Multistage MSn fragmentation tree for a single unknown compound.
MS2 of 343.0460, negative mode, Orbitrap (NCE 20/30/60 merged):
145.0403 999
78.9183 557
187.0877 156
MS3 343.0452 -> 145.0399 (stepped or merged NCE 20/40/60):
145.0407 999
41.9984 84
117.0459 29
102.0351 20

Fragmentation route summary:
C17H16BrN2O- -(C9H11Br)-> C8H5N2O-
1. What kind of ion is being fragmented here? [M-H]-
2. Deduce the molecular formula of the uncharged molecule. C17H17BrN2O
3. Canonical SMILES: CCCN1C(=O)c2ccccc2NC1c1ccc(Br)cc1
